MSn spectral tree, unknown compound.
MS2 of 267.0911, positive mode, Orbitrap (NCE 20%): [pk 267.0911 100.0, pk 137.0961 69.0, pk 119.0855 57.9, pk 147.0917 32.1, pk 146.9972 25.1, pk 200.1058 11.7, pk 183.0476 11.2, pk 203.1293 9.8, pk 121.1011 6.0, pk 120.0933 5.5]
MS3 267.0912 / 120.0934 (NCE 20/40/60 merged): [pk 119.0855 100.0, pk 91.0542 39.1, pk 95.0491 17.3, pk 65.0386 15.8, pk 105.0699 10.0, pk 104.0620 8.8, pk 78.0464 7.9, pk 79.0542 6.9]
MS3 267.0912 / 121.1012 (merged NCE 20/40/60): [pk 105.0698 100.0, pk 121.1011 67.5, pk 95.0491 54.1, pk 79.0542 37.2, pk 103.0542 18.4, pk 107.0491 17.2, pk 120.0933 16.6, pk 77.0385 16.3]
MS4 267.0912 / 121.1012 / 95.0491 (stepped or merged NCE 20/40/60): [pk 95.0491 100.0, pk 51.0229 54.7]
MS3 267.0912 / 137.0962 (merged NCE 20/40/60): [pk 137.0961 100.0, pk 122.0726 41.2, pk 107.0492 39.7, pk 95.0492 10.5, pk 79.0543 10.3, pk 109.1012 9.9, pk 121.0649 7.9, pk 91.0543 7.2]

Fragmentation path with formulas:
C11H15N4O2S+, minus C2H3N4O2S gives C9H12+
C11H15N4O2S+, minus C2H2N4O2S gives C9H13+
What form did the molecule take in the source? [M+H]+
Provide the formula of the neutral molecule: C11H14N4O2S
Annotation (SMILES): c1(NS(=O)(=O)c2c(C)cc(C)cc2C)ncn[nH]1
Give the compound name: 2,4,6-trimethyl-N-(1H-1,2,4-triazol-3-yl)benzene-1-sulfonamide
